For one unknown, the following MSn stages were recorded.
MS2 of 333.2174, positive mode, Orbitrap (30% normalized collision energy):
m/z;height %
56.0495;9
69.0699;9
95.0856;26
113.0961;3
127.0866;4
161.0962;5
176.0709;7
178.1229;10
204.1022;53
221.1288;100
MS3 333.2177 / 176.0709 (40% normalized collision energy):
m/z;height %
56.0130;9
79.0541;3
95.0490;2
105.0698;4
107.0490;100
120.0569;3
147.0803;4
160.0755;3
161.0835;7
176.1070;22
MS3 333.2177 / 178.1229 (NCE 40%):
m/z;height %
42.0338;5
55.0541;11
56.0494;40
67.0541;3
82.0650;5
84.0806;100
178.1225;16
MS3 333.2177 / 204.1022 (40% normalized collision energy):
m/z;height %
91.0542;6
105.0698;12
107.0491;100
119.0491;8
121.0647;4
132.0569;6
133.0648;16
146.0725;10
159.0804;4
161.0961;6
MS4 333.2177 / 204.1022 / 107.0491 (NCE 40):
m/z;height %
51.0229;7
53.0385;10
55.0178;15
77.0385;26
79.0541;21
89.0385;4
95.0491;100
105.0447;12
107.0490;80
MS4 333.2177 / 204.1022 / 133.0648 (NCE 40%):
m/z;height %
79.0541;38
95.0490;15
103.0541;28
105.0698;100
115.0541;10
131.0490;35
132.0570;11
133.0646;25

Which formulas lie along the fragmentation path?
C19H29N2O3+, minus C9H19NO gives C10H10NO2+
C19H29N2O3+, minus C8H13NO2 gives C11H16NO+
C19H29N2O3+, minus C7H15NO gives C12H14NO2+, minus C5H7NO gives C7H7O+
C19H29N2O3+, minus C7H15NO gives C12H14NO2+, minus C3H5NO gives C9H9O+
Q: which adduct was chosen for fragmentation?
[M+H]+
Which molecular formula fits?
C19H28N2O3
Annotation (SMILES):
CC1(C)CC(NC(=O)N2CCC(c3ccc(O)cc3)CC2)CCO1
